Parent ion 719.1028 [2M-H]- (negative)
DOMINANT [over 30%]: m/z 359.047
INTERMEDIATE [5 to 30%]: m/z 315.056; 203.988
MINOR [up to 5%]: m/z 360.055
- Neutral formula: C14H17ClN2O5S
- Ring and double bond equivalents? 7
- Which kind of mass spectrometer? Bruker timsTOF Pro 2
- Energy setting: 20/40/60 eV combined
- Collision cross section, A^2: 240.3
